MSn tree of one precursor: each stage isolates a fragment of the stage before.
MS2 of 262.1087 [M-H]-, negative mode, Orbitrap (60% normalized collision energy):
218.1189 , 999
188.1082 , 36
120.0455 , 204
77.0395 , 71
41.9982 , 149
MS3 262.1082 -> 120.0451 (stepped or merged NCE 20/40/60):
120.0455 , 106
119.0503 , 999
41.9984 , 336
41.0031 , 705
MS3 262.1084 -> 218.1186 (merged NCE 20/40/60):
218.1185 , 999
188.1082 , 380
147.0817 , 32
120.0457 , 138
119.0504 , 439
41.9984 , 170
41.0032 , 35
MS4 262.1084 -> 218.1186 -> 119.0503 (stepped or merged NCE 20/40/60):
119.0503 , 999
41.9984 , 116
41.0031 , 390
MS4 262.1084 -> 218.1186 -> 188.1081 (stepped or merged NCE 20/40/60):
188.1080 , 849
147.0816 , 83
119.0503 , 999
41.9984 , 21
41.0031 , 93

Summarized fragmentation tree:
C14H16NO4- -(C7H10O3)-> C7H6NO-
C14H16NO4- -(CO2)-> C13H16NO2- -(CH2O)-> C12H14NO-
Formula	C14H17NO4
Name	4-[(2,2-dimethyloxolan-3-yl)carbamoyl]benzoic acid
Smiles	CC1(C)OCCC1NC(=O)c1ccc(C(=O)O)cc1
